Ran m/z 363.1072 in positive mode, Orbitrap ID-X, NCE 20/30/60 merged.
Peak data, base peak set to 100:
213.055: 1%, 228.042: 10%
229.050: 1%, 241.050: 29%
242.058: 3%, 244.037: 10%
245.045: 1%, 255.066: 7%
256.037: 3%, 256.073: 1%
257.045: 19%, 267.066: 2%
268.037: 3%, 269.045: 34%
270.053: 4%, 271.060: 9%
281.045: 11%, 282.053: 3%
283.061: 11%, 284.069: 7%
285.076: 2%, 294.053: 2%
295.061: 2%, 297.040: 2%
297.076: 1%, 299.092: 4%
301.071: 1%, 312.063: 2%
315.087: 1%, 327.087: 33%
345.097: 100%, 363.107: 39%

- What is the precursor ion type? [M+H]+
- Top-ranked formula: C18H18O8
- Structural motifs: phenol, alcohol, methoxy, benzene ring
- Name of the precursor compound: Secosterigmatocystin
- In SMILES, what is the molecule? OC(CO)C(CO)c1c(O)cc(OC)c2c(=O)c3c(O)cccc3oc12
- Detected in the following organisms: Bipolaris sorokiniana, Aspergillus nidulans
